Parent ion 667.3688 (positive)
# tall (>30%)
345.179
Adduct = [2M+Na]+
Formula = C17H26N2O4
Rdbe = 6
Instrument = Bruker timsTOF Pro 2
Collision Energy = 20/40/60 eV combined
Ccs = 252.3
